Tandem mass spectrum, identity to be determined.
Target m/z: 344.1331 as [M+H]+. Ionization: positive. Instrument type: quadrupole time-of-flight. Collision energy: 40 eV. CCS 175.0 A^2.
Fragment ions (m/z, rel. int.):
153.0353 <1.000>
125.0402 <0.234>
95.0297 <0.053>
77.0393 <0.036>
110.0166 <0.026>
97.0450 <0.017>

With [M+H]+ as the ion type, we get M = 344.1331 - 1.0073 = 343.1258.
Taking C16H22FNO4S from the 59 candidates at 10 ppm (+1.4 ppm error, RDBE 6).
Diagnostic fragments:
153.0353 C8H6FO2+, loss of C8H17NO2S
125.0402 C7H6FO+, loss of C9H17NO3S
95.0297 C6H4F+, loss of C10H19NO4S
Suggested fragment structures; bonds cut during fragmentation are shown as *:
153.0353 *C(=O)c1ccc(F)c(OC)c1
125.0402 *c1ccc(F)c(OC)c1
95.0297 *c1ccc(F)c(*)c1
The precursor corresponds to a C16H22FNO4S species with structure COc1cc(C(=O)N(C)C2CCCCC2S(C)(=O)=O)ccc1F.
